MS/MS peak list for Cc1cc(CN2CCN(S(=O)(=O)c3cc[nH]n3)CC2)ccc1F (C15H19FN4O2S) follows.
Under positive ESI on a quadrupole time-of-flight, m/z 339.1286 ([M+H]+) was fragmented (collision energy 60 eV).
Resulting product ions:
> 123.0607 <999>
> 77.0388 <228>
> 103.0546 <218>
> 97.0450 <69>
> 84.0678 <28>
> 102.0465 <23>
> 83.0608 <22>
> 101.0384 <21>
CCS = 176.1
